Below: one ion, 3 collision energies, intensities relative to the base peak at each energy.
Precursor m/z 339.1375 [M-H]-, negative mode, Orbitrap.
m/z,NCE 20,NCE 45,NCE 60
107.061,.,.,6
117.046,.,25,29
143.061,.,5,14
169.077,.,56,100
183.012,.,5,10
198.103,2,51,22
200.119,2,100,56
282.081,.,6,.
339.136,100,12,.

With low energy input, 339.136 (C19H20ClN4-) is the prominent product ion; with high energy input, 169.077 (C11H9N2-) is.
fragments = 200.119 C12H14N3-; 198.103 C12H12N3-; 169.077 C11H9N2-; 143.061 C9H7N2-; 117.046 C7H5N2-
formula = C19H21ClN4
smiles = Clc1cccc(CN=C2Nc3ccccc3NC23CCNCC3)c1
name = Liproxstatin-1
